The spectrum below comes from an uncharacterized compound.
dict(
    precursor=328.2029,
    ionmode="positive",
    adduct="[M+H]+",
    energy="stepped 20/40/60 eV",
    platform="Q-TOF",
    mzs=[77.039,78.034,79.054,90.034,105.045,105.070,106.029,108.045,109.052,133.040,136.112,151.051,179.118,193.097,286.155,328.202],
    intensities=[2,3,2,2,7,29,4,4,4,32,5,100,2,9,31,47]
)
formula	C19H25N3O2
name	1-methyl-1-[(2-methylphenyl)methyl]-3-[(6-propoxypyridin-3-yl)methyl]urea
smiles	C(CC)Oc1ccc(CNC(=O)N(C)Cc2ccccc2C)cn1
